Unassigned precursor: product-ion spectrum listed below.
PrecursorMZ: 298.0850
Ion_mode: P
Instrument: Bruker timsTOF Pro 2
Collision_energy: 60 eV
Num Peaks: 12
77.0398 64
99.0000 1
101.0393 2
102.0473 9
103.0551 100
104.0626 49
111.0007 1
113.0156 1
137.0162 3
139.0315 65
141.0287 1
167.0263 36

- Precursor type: [M+H]+
- What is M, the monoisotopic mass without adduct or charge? 297.0768
- What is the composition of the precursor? C14H17ClNO4+
- Top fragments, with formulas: 139.0315 C8H8Cl+; 103.0551 C8H7+; 77.0398 C6H5+
- Fragment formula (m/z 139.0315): C8H8Cl+
- Which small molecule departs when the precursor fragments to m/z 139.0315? C6H9NO4
- What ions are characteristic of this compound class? 77.0398 = phenyl
- Deduce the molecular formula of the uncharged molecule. C14H16ClNO4
- Unsaturation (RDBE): 7
- List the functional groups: carboxylic acid; amide; benzene ring; morpholine; aryl chloride
- SMILES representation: C1(C(=O)O)CN(C(=O)c2cc(C)c(C)cc2Cl)CCO1
- Annotated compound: 4-(2-chloro-4,5-dimethylbenzoyl)morpholine-2-carboxylic acid
